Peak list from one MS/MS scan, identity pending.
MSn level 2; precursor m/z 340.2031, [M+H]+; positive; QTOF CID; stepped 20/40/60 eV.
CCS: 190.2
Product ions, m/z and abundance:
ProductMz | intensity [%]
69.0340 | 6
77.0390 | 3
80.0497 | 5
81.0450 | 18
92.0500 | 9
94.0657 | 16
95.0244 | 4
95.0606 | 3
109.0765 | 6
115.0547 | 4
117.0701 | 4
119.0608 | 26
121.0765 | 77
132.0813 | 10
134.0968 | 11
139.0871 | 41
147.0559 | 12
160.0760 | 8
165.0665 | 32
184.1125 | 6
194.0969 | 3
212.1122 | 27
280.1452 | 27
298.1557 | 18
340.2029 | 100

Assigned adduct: [M+H]+. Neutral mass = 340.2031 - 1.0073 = 339.1958 Da.
Candidate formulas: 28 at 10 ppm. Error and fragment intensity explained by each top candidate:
C17H26FN3O3 0.0 ppm, 78%
C20H25N3O2 +3.4 ppm, 93%
C17H29N3O2S -6.6 ppm, 78%
C13H22FN9O +7.9 ppm, 79%
Selected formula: C20H25N3O2 (error +3.4 ppm, RDBE 10).
Peak-by-peak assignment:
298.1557 C17H20N3O2+, loss of propene (C3H6)
280.1452 C17H18N3O+, loss of C3H8O
165.0665 C8H9N2O2+, loss of C12H17N
139.0871 C7H11N2O+, loss of C13H15NO
121.0765 C7H9N2+, loss of C13H17NO2
119.0608 C7H7N2+, loss of C13H19NO2
81.0450 C4H5N2+, loss of C16H21NO2
Fragment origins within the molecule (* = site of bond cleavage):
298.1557 *n1nccc1C1OCCC1C(=O)Nc1ccc2c(c1)CCC2
165.0665 *C(=O)C1CCOC1c1ccnn1*
139.0871 *OC(*)c1ccnn1C(C)C
121.0765 *C(*)c1ccnn1C(C)C
Compound: (2S,3S)-N-(2,3-dihydro-1H-inden-5-yl)-2-[1-(propan-2-yl)-1H-pyrazol-5-yl]oxolane-3-carboxamide. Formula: C20H25N3O2. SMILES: CC(C)n1nccc1C1OCCC1C(=O)Nc1ccc2c(c1)CCC2.
